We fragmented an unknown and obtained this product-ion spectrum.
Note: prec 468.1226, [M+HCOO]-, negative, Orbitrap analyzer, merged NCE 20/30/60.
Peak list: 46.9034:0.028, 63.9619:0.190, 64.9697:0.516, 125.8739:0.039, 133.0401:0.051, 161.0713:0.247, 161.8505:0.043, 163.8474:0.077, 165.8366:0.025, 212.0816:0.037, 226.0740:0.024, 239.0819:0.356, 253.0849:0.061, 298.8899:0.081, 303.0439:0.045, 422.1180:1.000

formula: C22H21N3O4S
smiles: CCN1C(=O)c2cc(S(=O)(=O)NCc3cccc(C)c3)ccc2Oc2cccnc21
